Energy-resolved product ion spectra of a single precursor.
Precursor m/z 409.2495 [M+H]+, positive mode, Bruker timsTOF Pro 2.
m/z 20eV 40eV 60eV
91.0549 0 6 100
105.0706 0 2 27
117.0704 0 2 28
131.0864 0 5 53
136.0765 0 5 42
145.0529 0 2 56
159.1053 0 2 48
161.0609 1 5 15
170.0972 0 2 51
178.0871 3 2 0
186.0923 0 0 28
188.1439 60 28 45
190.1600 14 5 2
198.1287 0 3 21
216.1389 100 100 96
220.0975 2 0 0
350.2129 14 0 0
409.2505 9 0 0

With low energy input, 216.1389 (C14H18NO+) is the prominent product ion; with high energy input, 91.0549 (C7H7+) is.
1. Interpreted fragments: 350.2129 C23H28NO2+; 216.1389 C14H18NO+; 198.1287 C14H16N+; 190.1600 C13H20N+; 188.1439 C13H18N+; 186.0923 C12H12NO+; 170.0972 C12H12N+; 161.0609 C10H9O2+
2. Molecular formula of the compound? C25H32N2O3
3. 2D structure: CCC(c1ccccc1)C1CCCN1C(=O)CC(NC(C)=O)c1ccc(OC)cc1
4. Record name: N-[1-(4-methoxyphenyl)-3-oxo-3-[2-(1-phenylpropyl)pyrrolidin-1-yl]propyl]acetamide
